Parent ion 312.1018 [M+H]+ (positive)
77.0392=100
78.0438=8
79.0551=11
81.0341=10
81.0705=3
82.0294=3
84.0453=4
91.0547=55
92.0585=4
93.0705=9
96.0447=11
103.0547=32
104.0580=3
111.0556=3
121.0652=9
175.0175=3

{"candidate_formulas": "C13H17N3O4S (+1.8 ppm), C11H20ClFN3O2P (-6.6 ppm), C7H17ClF3N5O3 (-8.6 ppm); 49 CHNOPSFCl formulas within 10 ppm", "formula": "C13H17N3O4S", "smiles": "o1nc(C)cc1CNS(=O)(=O)N1CCCC1c1ccco1", "name": "2-(furan-2-yl)-N-[(3-methyl-1,2-oxazol-5-yl)methyl]pyrrolidine-1-sulfonamide", "instrument": "Bruker timsTOF Pro 2", "collision_energy": "60 eV", "ccs": "159.7"}
